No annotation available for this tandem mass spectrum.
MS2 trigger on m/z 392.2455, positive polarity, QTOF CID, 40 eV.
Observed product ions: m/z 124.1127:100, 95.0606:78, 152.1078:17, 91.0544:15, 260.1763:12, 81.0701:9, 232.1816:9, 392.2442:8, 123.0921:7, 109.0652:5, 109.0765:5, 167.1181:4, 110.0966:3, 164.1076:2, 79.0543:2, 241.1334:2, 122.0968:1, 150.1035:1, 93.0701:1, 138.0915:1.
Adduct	[M+H]+
Formula	C23H29N5O
Smiles	Cn1cc(CCCN2CC3CCCC3(c3nc(Cc4ccccc4)no3)C2)cn1
